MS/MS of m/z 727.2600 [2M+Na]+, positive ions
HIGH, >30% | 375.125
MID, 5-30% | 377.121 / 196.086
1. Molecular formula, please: C19H20N4OS
2. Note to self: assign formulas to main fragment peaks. 375.125 C19H20N4NaOS+
3. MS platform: Bruker timsTOF Pro 2
4. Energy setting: 20/40/60 eV combined
5. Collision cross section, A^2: 279.6
